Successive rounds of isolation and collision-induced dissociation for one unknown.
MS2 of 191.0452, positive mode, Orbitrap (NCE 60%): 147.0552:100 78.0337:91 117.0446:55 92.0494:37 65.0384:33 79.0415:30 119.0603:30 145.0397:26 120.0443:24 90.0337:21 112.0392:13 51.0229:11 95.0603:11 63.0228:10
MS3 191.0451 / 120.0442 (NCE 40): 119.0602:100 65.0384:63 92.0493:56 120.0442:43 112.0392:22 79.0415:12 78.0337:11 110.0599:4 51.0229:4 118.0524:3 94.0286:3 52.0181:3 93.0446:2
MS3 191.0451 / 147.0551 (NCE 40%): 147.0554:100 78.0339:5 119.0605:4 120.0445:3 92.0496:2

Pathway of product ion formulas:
C9H7N2O3+, minus CO2 gives C8H7N2O+
Q: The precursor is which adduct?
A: [M+H]+
Q: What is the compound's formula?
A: C9H6N2O3
Q: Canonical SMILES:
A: C(=O)(O)c1c[nH]c2ccncc2c1=O
Q: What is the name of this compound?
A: 4-HYDROXY-1,6-NAPHTHYRIDINE-3-CARBOXYLIC ACID
